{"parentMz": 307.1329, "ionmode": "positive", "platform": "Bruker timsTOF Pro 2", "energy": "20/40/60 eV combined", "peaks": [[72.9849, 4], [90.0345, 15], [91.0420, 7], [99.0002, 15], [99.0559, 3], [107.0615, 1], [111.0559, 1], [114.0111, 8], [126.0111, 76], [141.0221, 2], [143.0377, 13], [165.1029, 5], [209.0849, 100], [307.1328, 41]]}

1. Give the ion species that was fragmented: [M+H]+
2. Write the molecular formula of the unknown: C15H19ClN4O
3. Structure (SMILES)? c1cncc(Cl)c1CNC1CCCC1Oc1cnn(C)c1
